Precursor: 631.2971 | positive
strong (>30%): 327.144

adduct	[2M+Na]+
neutral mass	304.1535
formula	C15H20N4O3
precursor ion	C30H40N8NaO6+
instrument	Bruker timsTOF Pro 2
collision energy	stepped 20/40/60 eV
ccs	236.9
